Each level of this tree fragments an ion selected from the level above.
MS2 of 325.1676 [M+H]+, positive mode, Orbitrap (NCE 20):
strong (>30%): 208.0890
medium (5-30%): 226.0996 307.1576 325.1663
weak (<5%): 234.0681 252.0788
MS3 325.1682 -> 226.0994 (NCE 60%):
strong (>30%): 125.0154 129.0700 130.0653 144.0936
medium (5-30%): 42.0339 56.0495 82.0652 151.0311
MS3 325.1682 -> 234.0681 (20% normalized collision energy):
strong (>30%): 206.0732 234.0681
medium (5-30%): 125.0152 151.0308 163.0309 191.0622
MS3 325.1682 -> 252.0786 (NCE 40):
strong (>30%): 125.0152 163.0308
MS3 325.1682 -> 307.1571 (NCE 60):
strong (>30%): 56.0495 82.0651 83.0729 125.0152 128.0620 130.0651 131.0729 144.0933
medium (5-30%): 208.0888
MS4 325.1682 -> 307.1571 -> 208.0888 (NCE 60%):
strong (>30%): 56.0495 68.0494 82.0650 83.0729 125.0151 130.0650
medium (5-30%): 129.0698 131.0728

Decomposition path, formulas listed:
C17H26ClN2O2+ -(C5H9NO)-> C12H17ClNO+
C17H26ClN2O2+ -(C4H13NO)-> C13H13ClNO+
C17H26ClN2O2+ -(C4H11N)-> C13H15ClNO2+
C17H26ClN2O2+ -(H2O)-> C17H24ClN2O+ -(C5H9NO)-> C12H15ClN+
formula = C17H25ClN2O2
smiles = CC(C)CNC(=O)N1CCC(C(O)c2ccc(Cl)cc2)CC1
